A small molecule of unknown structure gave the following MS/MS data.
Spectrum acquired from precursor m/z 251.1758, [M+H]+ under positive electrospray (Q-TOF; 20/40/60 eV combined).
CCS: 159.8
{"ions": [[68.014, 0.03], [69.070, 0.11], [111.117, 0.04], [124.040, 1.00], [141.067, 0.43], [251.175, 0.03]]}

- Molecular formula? C14H22N2O2
- Structure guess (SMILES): O=C(NC1CCCC(C)CC1)c1ncoc1CC
